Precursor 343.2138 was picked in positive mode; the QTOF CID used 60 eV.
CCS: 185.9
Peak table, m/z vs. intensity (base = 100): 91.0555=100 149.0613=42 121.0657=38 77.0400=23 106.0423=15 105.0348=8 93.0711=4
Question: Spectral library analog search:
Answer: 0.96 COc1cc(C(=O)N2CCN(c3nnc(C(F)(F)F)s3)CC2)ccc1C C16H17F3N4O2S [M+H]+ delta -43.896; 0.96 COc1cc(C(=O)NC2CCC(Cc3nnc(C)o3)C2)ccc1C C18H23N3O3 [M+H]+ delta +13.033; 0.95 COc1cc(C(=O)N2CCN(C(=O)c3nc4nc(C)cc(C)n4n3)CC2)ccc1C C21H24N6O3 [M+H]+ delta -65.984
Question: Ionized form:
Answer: [M+H]+
Question: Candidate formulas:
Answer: C17H31N2O3P (-2.1 ppm), C19H26N4O2 (+2.8 ppm), C14H27ClN8 (+5.3 ppm), C16H30N4O2S (-7.1 ppm); 33 CHNOPSFCl formulas within 10 ppm
Question: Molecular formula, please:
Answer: C19H26N4O2
Question: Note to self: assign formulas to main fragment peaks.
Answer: 149.0613 C9H9O2+, 121.0657 C8H9O+, 105.0348 C7H5O+, 91.0555 C7H7+, 77.0400 C6H5+
Question: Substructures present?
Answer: amide; methoxy; benzene ring; piperidine
Question: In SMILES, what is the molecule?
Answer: COc1cc(C(=O)N2CCC(c3nncn3C(C)C)CC2)ccc1C
Question: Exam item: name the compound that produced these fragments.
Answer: 1-(3-methoxy-4-methylbenzoyl)-4-[4-(propan-2-yl)-4H-1,2,4-triazol-3-yl]piperidine
